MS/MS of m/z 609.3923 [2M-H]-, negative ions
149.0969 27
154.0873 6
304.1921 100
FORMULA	C18H27NO3
PRECURSOR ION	C36H53N2O6-
NAME	1-{2-[3-methyl-4-(propan-2-yl)phenoxy]ethyl}piperidine-3-carboxylic acid
SMILES	Cc1cc(OCCN2CCCC(C(=O)O)C2)ccc1C(C)C
INSTRUMENT	Bruker timsTOF Pro 2
COLLISION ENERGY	20/40/60 eV combined
CCS	256.5
